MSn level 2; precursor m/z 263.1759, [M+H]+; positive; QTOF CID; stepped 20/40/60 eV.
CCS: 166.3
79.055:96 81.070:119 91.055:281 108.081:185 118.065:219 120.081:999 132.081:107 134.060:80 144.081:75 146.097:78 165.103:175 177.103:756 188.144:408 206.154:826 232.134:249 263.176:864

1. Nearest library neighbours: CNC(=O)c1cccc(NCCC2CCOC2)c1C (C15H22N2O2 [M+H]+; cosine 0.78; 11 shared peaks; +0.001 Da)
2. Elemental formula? C15H22N2O2
3. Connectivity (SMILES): c1(NCC2CCCOC2)cccc(C(=O)NC)c1C
4. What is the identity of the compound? N,2-dimethyl-3-{[(oxan-3-yl)methyl]amino}benzamide
